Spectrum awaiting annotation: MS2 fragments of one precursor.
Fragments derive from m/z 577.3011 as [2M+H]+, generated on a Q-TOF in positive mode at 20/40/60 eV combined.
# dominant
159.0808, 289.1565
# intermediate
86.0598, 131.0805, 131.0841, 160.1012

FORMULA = C16H20N2O3
SMILES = Cc1c(C(C)NC(=O)C2CC(O)CN2)oc2ccccc12
